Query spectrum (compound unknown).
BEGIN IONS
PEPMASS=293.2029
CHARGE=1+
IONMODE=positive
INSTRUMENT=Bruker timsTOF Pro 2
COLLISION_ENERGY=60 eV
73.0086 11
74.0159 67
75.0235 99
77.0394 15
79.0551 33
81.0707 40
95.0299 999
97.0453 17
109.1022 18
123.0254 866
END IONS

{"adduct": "[M+H]+", "formula": "C17H25FN2O", "groups": "amide, tertiary amine, benzene ring, aryl fluoride", "smiles": "CN(C)C1(CNC(=O)c2ccc(F)cc2)CCCCCC1"}
